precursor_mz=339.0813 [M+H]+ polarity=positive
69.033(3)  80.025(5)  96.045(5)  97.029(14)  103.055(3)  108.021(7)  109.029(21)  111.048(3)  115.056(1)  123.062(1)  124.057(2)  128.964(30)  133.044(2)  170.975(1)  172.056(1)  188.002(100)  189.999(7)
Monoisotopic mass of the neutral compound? 338.0737
Possible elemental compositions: C9H14F4N2O7 (+0.9 ppm), C15H15FN2O4S (+1.1 ppm), C12H22ClF3OS2 (-3.7 ppm), C20H12F2O3 (-4.2 ppm), C12H15N6O2PS (+7.5 ppm); 105 CHNOPSFCl formulas within 10 ppm
Write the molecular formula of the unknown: C15H15FN2O4S
Which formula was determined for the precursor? C15H16FN2O4S+
Connectivity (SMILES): Cc1oc(S(N)(=O)=O)cc1C(=O)Nc1ccc(C2CC2)c(F)c1
Which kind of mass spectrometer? Bruker timsTOF Pro 2
Collision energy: 60 eV
Collision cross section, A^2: 187.7
